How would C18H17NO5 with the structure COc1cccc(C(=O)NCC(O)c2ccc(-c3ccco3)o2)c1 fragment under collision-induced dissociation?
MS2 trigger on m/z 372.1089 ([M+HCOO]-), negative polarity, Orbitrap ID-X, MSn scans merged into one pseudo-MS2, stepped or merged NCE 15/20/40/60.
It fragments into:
326.1024 (100), 192.0662 (87), 44.9977 (80), 79.0188 (47), 84.0090 (27), 164.0716 (23), 92.0268 (16), 105.0345 (13), 41.9983 (11), 133.0294 (10), 148.0404 (6), 123.0451 (6)
